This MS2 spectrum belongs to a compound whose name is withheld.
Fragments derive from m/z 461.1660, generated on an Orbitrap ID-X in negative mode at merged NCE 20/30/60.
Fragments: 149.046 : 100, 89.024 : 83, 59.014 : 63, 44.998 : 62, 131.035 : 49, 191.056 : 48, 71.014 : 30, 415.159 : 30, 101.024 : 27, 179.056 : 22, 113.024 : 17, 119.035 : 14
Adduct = [M+HCOO]-
Formula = C19H28O10
Smiles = OC1COC(OCC2OC(OCCc3ccccc3)C(O)C(O)C2O)C(O)C1O
Name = 2-Phenylethyl beta-primeveroside
